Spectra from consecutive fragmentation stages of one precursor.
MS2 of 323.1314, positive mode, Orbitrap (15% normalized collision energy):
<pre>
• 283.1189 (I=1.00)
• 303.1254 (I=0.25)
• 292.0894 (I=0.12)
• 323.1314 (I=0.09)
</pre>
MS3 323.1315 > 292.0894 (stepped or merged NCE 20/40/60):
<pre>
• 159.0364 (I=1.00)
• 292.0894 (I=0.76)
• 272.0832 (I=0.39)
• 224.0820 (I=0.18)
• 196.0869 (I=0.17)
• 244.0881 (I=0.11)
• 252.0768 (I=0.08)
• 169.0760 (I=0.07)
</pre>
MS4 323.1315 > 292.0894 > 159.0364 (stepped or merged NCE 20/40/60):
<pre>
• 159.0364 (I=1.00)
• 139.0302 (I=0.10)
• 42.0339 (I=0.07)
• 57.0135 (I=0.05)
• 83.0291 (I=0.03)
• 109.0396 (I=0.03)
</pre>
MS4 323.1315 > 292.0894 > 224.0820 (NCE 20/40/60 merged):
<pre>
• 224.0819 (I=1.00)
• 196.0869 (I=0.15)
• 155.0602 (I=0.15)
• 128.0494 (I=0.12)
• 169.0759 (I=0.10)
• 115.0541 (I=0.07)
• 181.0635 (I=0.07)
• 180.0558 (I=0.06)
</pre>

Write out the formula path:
C15H17F2N4O2+ -(CH5N)-> C14H12F2N3O2+ -(C8H7NO)-> C6H5F2N2O+
C15H17F2N4O2+ -(CH5N)-> C14H12F2N3O2+ -(CH2F2O)-> C13H10N3O+
Adduct: [M+H]+
Formula: C15H16F2N4O2
Smiles: CNC(=O)c1ccc(C)c(NC(=O)c2cn(C)nc2C(F)F)c1
